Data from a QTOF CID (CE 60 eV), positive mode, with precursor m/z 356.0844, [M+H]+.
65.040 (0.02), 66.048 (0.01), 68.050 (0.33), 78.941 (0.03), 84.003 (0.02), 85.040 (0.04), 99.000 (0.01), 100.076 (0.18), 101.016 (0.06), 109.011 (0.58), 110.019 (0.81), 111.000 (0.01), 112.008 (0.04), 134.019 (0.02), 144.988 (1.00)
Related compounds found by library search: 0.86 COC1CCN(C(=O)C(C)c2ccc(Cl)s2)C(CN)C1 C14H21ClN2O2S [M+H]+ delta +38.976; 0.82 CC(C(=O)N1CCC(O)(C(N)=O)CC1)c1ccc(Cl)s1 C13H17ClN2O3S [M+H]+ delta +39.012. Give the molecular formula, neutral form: C15H18ClN3O3S. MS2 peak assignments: 144.988 C6H6ClS+, 110.019 C6H6S+, 109.011 C6H5S+, 100.076 C5H10NO+, 85.040 C3H5N2O+, 68.050 C4H6N+. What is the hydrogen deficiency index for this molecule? 8. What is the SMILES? COC1CC(c2nnc(C)o2)N(C(=O)C(C)c2ccc(Cl)s2)C1. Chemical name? 2-(5-chlorothiophen-2-yl)-1-[(2R,4S)-4-methoxy-2-(5-methyl-1,3,4-oxadiazol-2-yl)pyrrolidin-1-yl]propan-1-one.
